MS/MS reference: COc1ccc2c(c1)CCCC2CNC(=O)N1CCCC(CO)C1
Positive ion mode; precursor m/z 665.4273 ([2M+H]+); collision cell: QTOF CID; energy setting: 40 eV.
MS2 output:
m/z,intensità,assegnazione
116.1085,19,C6H14NO+
142.0850,17,C7H12NO2+
175.1093,13,
175.1127,19,C12H15O+
333.2185,100,C19H29N2O3+
